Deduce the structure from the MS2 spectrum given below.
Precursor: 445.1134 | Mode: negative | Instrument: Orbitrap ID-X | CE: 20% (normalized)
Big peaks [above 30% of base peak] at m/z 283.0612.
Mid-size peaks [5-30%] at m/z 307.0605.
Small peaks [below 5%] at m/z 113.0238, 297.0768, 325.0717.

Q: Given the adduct [M-H]-, what is the neutral mass? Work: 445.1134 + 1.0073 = 446.1207 Da.
156 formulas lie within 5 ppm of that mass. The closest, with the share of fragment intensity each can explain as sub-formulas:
C12H20F2N6O10 -0.5 ppm, 97%
C16H15FN10O5 -0.9 ppm, 97%
C14H23F5O10 -1.0 ppm, 97%
C21H17F3N4O4 +1.1 ppm, 97%
C22H22O10 -1.4 ppm, 97%
Result: C22H22O10 (-1.4 ppm, RDBE 12). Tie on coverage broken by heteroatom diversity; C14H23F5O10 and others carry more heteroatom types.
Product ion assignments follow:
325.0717 C18H13O6-, loss of C4H8O4
307.0605 C18H11O5-, loss of C4H10O5
297.0768 C17H13O5-, loss of C5H8O5
283.0612 C16H11O5-, loss of an anhydrohexose (C6H10O5)
Matched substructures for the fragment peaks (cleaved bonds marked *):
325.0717 *C(O)C(*)Oc1cc(OC)cc2c1C(=O)c1c(O)cc(C)cc1C2=O
297.0768 *C(*)Oc1cc(OC)cc2c1C(=O)c1c(O)cc(C)cc1C2=O
283.0612 *Oc1cc(OC)cc2c1C(=O)c1c(O)cc(C)cc1C2=O
To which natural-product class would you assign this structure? Polyketides; Polycyclic aromatic polyketides; Anthraquinones and anthrones
Solution: Rheochrysin (C22H22O10), SMILES COc1cc(OC2OC(CO)C(O)C(O)C2O)c2c(c1)C(=O)c1cc(C)cc(O)c1C2=O.
